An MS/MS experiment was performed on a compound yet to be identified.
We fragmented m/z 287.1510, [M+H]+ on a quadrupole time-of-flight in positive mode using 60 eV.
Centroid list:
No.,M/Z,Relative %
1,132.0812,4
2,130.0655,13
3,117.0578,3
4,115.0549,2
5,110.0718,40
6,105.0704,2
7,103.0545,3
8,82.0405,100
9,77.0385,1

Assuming [M+H]+, what neutral mass results? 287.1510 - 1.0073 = 286.1437 Da.
Only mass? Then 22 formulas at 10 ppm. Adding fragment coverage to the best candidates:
C12H19FN4O3 -1.4 ppm, 91%
C15H18N4O2 +2.6 ppm, 100%
C10H19ClN8 +5.6 ppm, 91%
C8H15FN10O +8.0 ppm, 99%
C12H22N4O2S -9.2 ppm, 91%
Top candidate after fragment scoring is C15H18N4O2 at +2.6 ppm with RDBE 9.
Going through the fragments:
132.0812 C9H10N+, loss of C6H9N3O2
130.0655 C9H8N+, loss of C6H11N3O2
110.0718 C5H8N3+, loss of C10H11NO2
82.0405 C3H4N3+, loss of C12H15NO2
Matched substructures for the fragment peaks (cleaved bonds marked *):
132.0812 *C1c2ccccc2CCN1*
130.0655 *C1c2ccccc2CCN1*
110.0718 *Cc1cn(CC)nn1
Output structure CCn1cc(CN2CCc3ccccc3C2C(=O)O)nn1, formula C15H18N4O2.
